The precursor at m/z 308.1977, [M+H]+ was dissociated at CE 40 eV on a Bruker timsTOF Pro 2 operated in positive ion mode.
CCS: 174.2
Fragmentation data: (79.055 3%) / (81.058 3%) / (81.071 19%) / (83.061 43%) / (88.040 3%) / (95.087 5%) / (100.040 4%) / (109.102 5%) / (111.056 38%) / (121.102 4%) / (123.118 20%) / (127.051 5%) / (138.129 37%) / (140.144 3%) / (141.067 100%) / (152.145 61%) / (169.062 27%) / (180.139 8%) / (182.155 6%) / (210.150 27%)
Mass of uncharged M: 307.1896. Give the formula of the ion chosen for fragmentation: C16H26N3O3+. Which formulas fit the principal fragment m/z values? 210.150 C12H20NO2+, 169.062 C7H9N2O3+, 152.145 C10H18N+, 141.067 C6H9N2O2+, 138.129 C9H16N+, 123.118 C9H15+, 111.056 C5H7N2O+, 83.061 C4H7N2+. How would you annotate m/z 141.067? C6H9N2O2+. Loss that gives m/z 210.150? C4H6N2O. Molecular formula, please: C16H25N3O3. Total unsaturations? 6. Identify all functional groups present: amide; pyrrolidine. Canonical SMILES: CCc1noc(COCC(=O)N2CC(C)(C)C3CCCC32)n1.
